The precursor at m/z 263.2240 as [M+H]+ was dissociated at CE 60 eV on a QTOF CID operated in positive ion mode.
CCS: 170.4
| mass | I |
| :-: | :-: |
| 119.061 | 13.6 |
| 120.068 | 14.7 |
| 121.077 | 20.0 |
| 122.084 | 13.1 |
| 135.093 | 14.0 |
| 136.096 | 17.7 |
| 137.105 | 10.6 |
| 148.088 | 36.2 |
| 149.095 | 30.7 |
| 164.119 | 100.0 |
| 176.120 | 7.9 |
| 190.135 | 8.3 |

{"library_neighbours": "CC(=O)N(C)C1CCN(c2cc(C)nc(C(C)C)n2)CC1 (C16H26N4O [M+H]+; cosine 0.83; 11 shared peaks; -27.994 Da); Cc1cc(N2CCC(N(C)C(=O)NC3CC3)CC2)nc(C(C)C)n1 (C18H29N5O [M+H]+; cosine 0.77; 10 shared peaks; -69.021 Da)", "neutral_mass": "262.2157", "formula": "C15H26N4", "smiles": "CCNC1CCN(c2cc(C)nc(C(C)C)n2)CC1"}
